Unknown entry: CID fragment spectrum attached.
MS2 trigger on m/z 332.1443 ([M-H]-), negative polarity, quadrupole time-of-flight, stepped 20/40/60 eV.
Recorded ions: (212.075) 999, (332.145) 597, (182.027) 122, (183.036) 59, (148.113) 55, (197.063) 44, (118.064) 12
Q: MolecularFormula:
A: C17H23N3O2S
Q: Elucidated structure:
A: CCC(C)c1ccc(S(=O)(=O)NC(C)c2nccnc2C)cc1
